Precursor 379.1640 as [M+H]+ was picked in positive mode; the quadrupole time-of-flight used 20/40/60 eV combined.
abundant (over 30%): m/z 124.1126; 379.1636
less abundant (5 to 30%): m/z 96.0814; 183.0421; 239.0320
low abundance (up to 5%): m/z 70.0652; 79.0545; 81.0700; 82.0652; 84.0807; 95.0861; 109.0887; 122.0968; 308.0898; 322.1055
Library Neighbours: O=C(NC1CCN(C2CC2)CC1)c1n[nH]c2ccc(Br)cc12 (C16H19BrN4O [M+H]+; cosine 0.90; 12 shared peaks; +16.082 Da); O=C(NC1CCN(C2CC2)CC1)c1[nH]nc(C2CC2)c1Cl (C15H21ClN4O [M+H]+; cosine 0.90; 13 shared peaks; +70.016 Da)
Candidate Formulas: C20H21F3N2O2 (+3.2 ppm), C19H32Cl2OS (+4.3 ppm), C11H25ClF2N6O4 (-7.0 ppm), C15H24F2N4O3S (+7.9 ppm), C14H26ClF3N2O4 (+9.0 ppm); 100 CHNOPSFCl formulas within 10 ppm
Formula: C20H21F3N2O2
Precursor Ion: C20H22F3N2O2+
Diagnostic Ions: 84.0807 = tetrahydropyridinium (piperidine type)
Smiles: O=C(NC1CCN(C2CC2)CC1)c1ccc(-c2cccc(C(F)(F)F)c2)o1
Name: N-(1-cyclopropylpiperidin-4-yl)-5-[3-(trifluoromethyl)phenyl]furan-2-carboxamide
